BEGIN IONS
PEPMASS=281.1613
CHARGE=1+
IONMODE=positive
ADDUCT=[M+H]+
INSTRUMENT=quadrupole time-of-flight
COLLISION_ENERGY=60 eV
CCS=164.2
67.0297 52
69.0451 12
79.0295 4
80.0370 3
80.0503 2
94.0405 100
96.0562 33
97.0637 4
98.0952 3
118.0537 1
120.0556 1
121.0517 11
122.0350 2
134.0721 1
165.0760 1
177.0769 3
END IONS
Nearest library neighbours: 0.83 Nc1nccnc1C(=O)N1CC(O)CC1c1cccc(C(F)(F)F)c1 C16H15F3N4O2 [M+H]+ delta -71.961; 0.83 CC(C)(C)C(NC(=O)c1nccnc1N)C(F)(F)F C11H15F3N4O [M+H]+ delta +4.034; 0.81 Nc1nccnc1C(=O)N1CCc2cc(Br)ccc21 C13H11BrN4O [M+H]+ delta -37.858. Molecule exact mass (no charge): 280.1535. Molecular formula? C13H20N4O3. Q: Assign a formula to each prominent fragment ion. 177.0769 C8H9N4O+, 121.0517 C5H5N4+, 97.0637 C6H9O+, 96.0562 C4H6N3+, 94.0405 C4H4N3+, 79.0295 C4H3N2+. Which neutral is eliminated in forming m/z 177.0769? C5H12O2. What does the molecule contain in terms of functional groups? amide; methoxy. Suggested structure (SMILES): COCCN(C(=O)c1nccnc1N)C1CCOC1C.
